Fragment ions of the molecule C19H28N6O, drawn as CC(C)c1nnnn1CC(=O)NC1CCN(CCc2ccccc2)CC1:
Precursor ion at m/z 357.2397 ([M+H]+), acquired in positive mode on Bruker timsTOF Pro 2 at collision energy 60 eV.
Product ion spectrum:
major (> 30 %): 105.070 [C8H9+]
moderate (5–30 %): 79.055 [C6H7+] 77.039 [C6H5+] 103.055 [C8H7+] 98.060 [C5H8NO+]
minor (≤ 5 %): 98.097 [C6H12N+] 70.066 [C4H8N+] 141.102 [C7H13N2O+]
CCS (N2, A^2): 189.2
